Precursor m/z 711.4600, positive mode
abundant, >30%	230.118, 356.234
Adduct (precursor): [2M+H]+. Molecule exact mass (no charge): 355.2260. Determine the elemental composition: C21H29N3O2. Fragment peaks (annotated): 356.234 C21H30N3O2+, 230.118 C14H16NO2+. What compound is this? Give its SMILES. CCCn1c(C)c(C(=O)N2CC3CN(C)CC3C2)c2cc(OC)ccc21. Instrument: Bruker timsTOF Pro 2. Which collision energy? 40 eV. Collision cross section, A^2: 277.1.
